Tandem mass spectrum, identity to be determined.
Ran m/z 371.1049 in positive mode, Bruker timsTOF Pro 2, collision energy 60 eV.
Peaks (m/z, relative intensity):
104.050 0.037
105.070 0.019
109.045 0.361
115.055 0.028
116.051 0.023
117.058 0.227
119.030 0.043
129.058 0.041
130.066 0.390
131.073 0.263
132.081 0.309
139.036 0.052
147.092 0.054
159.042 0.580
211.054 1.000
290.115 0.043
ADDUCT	[M+H]+
FORMULA	C17H17F3N2O2S
SMILES	NS(=O)(=O)c1ccc2c(c1)N(Cc1ccc(C(F)(F)F)cc1)CCC2
